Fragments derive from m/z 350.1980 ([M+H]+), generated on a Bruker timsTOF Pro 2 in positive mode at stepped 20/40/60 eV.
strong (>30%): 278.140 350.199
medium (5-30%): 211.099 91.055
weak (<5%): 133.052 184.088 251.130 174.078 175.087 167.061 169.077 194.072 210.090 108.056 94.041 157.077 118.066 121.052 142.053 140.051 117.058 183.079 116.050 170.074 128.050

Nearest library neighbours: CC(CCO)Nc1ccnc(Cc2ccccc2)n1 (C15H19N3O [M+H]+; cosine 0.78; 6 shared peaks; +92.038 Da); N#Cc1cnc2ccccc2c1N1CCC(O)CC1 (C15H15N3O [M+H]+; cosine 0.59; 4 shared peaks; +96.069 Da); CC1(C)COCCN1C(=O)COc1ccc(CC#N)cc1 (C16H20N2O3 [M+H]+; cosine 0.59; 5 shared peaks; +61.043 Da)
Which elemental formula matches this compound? C20H23N5O
Peak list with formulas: 278.140 C16H16N5+; 211.099 C12H11N4+; 91.055 C7H7+
Candidate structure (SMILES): CC1(C)COC(c2ccccc2)CN1c1nccn2c(C3CC3)nnc12
Name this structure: 4-{3-cyclopropyl-[1,2,4]triazolo[4,3-a]pyrazin-8-yl}-5,5-dimethyl-2-phenylmorpholine
